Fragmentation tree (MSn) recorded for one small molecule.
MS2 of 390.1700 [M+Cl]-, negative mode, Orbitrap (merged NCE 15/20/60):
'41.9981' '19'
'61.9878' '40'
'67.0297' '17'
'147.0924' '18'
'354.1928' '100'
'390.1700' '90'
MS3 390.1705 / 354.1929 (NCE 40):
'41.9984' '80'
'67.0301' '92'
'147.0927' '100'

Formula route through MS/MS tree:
C19H25ClN5O2-, minus ClH gives C19H24N5O2-
Neutral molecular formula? C19H25N5O2
Identify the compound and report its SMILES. Cc1nc(C2CC2)nc(C)c1C(=O)NC1CC(Cn2cccn2)CC1O
